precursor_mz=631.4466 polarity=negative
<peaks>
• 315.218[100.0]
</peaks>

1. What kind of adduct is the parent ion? [2M-H]-
2. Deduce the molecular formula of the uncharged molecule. C18H28N4O
3. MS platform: Bruker timsTOF Pro 2
4. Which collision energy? 40 eV
5. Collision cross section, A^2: 251.3
